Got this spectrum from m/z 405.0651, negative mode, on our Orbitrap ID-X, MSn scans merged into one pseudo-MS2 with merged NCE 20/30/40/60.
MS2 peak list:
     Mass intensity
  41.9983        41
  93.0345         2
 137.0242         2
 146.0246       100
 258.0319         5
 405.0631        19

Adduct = [M-H]-
Candidate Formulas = C22H15ClN2O4 (+0.8 ppm), C13H16F5N2O5P (+1.7 ppm), C11H16FN8O4PS (-3.2 ppm); 117 CHNOPSFCl formulas within 5 ppm
Formula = C22H15ClN2O4
Smiles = O=C(Nc1ccc(Cl)cc1CN1C(=O)c2ccccc2C1=O)c1ccccc1O
Name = CPPHA
